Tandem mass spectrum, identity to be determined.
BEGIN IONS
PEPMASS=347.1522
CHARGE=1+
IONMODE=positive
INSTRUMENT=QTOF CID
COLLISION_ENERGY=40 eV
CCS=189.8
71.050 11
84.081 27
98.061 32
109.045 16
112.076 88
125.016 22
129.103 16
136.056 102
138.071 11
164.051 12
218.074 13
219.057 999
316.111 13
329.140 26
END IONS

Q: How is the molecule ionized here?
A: [M+H]+
Q: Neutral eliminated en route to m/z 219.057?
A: C6H12N2O
Q: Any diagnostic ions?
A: 84.081 = tetrahydropyridinium (piperidine type)
Q: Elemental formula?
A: C17H19FN4O3
Q: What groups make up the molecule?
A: amide, lactam, phenol, benzene ring, pyrazole, aryl fluoride
Q: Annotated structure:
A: Cc1ccc(F)c(-n2cc(O)c(C(=O)NC3CCC(=O)N(C)C3)n2)c1
Q: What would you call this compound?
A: 1-(2-fluoro-5-methylphenyl)-4-hydroxy-N-(1-methyl-6-oxopiperidin-3-yl)-1H-pyrazole-3-carboxamide
